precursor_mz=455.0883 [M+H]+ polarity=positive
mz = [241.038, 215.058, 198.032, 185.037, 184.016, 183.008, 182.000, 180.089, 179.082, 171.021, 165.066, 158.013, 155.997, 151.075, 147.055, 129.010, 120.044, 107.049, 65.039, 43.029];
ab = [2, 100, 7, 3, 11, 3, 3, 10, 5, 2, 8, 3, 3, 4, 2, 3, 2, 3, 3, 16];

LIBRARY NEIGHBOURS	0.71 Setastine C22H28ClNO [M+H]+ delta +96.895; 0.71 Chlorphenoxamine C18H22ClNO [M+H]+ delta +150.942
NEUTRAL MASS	454.0811
FORMULA	C19H20Cl2N4O5
SMILES	COc1cc(C=NNC(=O)NN=Cc2cc(Cl)c(OC)c(OC)c2)cc(Cl)c1OC
INSTRUMENT	Orbitrap ID-X, MSn scans merged into one pseudo-MS2
COLLISION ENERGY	NCE 20/30/40/60 merged
